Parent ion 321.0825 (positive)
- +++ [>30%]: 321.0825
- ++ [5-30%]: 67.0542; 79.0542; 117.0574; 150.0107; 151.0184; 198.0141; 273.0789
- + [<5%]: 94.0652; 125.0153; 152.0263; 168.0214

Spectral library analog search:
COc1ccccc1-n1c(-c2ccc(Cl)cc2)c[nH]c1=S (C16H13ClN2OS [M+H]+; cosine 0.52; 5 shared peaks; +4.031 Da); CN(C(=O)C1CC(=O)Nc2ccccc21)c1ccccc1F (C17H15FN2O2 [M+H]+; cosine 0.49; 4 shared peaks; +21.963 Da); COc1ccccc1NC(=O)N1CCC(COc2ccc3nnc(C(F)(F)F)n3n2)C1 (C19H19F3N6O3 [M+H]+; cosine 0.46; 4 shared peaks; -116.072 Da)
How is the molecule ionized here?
[M+H]+
Which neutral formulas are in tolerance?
C8H19Cl2FN6S (-0.2 ppm), C16H17ClN2OS (+0.7 ppm), C22H9FN2 (+0.8 ppm), C9H16F3N2O5P (+1.0 ppm), C10H21FO6S2 (-3.5 ppm); 37 CHNOPSFCl formulas within 5 ppm
Formula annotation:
C16H17ClN2OS
Which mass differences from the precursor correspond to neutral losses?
CH4S (methanethiol) to 273.0789
Structural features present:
thioether, benzene ring, pyrimidine, aryl chloride
Identify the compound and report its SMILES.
CSc1nc2c(c(=O)n1-c1cccc(Cl)c1C)CCCC2
Which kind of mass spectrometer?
Orbitrap ID-X, MSn scans merged into one pseudo-MS2
Collision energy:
stepped or merged NCE 15/20/40/45/60
